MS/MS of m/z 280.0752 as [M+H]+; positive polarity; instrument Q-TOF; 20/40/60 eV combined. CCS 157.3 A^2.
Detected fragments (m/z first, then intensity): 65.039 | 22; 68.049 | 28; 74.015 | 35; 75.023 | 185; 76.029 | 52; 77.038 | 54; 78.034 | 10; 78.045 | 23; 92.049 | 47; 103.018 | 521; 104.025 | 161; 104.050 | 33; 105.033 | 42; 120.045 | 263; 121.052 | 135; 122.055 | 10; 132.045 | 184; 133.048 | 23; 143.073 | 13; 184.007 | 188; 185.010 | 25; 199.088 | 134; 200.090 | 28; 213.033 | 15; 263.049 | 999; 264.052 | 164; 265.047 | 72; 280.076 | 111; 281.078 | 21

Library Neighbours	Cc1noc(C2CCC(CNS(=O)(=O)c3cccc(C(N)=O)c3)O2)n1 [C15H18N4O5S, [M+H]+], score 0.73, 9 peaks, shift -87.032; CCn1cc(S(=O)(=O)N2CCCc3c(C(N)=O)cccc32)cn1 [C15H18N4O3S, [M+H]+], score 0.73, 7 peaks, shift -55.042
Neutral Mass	279.0678
Candidate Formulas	C12H13N3O3S (+0.6 ppm), C8H16ClF2NO5 (-2.1 ppm), C7H16F3N3OS2 (-2.7 ppm), C7H8F3N7O2 (-4.4 ppm), C14H11F2NO3 (-9.9 ppm); 41 CHNOPSFCl formulas within 10 ppm
Formula	C12H13N3O3S
Fragments	263.049 C12H11N2O3S+; 184.007 C7H6NO3S+; 120.045 C7H6NO+; 103.018 C7H3O+; 75.023 C6H3+
Diagnostic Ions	105.033 = benzoyl; 77.038 = phenyl
Rdbe	8
Smiles	CC1(C#N)CN(S(=O)(=O)c2ccc(C(N)=O)cc2)C1
